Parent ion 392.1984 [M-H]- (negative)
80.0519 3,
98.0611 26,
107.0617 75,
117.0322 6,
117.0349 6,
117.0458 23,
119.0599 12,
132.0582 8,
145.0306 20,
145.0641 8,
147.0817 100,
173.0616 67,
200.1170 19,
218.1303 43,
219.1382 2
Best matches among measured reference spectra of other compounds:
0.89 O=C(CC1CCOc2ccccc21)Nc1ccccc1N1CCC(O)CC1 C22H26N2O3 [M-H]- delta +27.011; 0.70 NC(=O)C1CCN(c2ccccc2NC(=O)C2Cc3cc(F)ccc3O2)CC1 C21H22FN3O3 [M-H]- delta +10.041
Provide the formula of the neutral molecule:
C23H27N3O3
What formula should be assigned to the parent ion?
C23H26N3O3-
Write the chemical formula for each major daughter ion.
218.1303 C12H16N3O-, 173.0616 C11H9O2-, 147.0817 C10H11O-, 145.0306 C9H5O2-, 119.0599 C7H7N2-, 117.0458 C7H5N2-, 107.0617 C6H7N2-, 98.0611 C5H8NO-
Structure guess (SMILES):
NC(=O)C1CCN(c2ccccc2NC(=O)CC2CCOc3ccccc32)CC1
Any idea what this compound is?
1-{2-[2-(3,4-dihydro-2H-1-benzopyran-4-yl)acetamido]phenyl}piperidine-4-carboxamide
MS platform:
Bruker timsTOF Pro 2
Which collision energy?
40 eV
CCS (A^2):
197.4
